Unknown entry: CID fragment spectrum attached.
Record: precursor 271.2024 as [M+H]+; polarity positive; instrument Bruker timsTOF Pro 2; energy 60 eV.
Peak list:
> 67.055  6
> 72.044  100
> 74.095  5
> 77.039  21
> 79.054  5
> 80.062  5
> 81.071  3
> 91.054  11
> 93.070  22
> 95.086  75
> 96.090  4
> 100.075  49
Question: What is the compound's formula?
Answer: C14H26N2O3
Question: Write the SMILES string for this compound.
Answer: N(C(=O)N(CC)CC)C1CCCCCC1C(=O)OC
